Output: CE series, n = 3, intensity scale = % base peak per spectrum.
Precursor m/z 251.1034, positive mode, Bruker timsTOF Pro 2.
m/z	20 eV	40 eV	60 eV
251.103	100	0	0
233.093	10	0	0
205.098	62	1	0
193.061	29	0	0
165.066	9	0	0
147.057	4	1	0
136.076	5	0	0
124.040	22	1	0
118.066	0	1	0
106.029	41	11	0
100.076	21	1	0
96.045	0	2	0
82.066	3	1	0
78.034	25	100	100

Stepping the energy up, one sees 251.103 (C12H15N2O4+) lose its lead to 78.034 (C5H4N+).
Precursor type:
[M+H]+
Product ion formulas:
205.098 C11H13N2O2+, 193.061 C9H9N2O3+, 124.040 C6H6NO2+, 106.029 C6H4NO+, 100.076 C5H10NO+, 78.034 C5H4N+
Neutral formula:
C12H14N2O4
Identify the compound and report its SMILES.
CC1CN(C(=O)c2ccccn2)CC(C(=O)O)O1
Compound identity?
rac-(2R,6R)-6-methyl-4-(pyridine-2-carbonyl)morpholine-2-carboxylic acid
